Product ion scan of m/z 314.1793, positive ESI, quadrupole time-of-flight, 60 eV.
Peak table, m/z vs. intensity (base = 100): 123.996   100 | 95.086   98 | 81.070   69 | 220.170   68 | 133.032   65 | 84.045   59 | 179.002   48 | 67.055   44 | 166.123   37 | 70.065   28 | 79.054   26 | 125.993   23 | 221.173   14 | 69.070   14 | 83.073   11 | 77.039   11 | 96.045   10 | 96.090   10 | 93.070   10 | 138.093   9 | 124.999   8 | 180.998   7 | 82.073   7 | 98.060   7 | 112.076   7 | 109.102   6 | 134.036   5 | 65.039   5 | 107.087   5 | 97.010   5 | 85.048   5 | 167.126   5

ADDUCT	[M+H]+
FORMULA	C16H27NO3S
SMILES	N1(C(=O)CC2CCS(=O)(=O)C2)CCCC1C1CCCCC1
